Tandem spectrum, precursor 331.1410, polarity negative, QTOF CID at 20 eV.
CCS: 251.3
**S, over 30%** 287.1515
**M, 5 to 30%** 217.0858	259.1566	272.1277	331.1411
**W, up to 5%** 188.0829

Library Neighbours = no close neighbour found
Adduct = [M-H]-
Candidate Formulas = C16H20N4O4 (-0.5 ppm), C16H28O3S2 (+0.9 ppm), C18H27Cl2F (+2.7 ppm), C15H24O8 (+3.5 ppm), C14H17FN8O (-8.0 ppm); 47 CHNOPSFCl formulas within 10 ppm
Formula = C16H20N4O4
Fragments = 287.1515 C15H19N4O2-, 259.1566 C14H19N4O-
Groups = carboxylic acid, amide, pyridine, pyrazole
Smiles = Cn1[nH]c(=O)c2c(C(=O)N(C)C(CC)C(=O)O)cc(C3CC3)nc21
